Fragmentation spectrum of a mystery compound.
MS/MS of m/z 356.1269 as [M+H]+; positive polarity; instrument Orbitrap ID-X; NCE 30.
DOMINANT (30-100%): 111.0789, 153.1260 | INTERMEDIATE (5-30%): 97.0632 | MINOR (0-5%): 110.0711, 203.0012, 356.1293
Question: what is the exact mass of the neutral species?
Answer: 355.1202
Question: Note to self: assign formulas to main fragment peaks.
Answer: 203.0012 C7H7O5S+; 153.1260 C8H15N3+; 111.0789 C5H9N3+
Question: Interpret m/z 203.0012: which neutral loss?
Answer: C8H15N3
Question: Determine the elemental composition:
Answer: C15H21N3O5S
Question: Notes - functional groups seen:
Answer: ester; methoxy; sulfonamide; furan; pyrazole
Question: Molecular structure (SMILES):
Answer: CCCC(C)c1cc(NS(=O)(=O)c2cc(C(=O)OC)oc2C)n[nH]1
Question: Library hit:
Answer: methyl 5-methyl-4-{[3-(pentan-2-yl)-1H-pyrazol-5-yl]sulfamoyl}furan-2-carboxylate
